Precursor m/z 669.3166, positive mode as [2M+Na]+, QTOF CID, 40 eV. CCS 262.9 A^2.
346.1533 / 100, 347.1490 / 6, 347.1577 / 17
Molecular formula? C19H21N3O2. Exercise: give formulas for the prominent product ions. 346.1533 C19H21N3NaO2+.
